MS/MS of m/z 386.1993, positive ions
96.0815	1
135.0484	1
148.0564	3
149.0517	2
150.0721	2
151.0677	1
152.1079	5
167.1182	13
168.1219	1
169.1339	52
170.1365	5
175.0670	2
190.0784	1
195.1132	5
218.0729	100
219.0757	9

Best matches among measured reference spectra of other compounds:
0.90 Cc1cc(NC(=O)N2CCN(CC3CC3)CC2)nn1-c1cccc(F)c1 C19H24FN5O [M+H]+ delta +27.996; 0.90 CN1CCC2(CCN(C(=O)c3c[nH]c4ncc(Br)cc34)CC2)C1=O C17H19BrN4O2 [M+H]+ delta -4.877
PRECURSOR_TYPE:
[M+H]+
Mass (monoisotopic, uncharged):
385.1914
Formula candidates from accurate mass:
C17H33F2NO2S2 (-0.1 ppm), C22H28ClN3O (-0.2 ppm), C20H24FN5O2 (+1.6 ppm); 57 CHNOPSFCl formulas within 10 ppm
Formula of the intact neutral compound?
C20H24FN5O2
Compound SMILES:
C1CN(C(=O)Nc2cc(C)n(-c3cccc(F)c3)n2)CCC12CCN(C)C2=O
Instrument:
Bruker timsTOF Pro 2
Energy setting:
40 eV
CCS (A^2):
198.5
